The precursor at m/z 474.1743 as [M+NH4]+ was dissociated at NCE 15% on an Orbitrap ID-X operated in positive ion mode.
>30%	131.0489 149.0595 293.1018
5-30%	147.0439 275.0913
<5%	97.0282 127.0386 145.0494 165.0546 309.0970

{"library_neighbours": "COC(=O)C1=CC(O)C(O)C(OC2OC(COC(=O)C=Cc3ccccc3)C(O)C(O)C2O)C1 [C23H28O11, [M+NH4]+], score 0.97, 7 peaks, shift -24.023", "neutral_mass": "456.1420", "candidate_formulas": "C12H24F4N6O6S (-2.1 ppm), C24H24O9 (-3.4 ppm), C20H21ClN8O3 (-4.5 ppm); 163 CHNOPSFCl formulas within 5 ppm", "formula": "C24H24O9", "rdbe": "13", "class": "Phenylpropanoids and polyketides > Cinnamic acids and derivatives > Cinnamic acid esters", "smiles": "O=C(C=Cc1ccc(O)cc1)OCC1OC(OC(=O)C=Cc2ccccc2)C(O)C(O)C1O"}
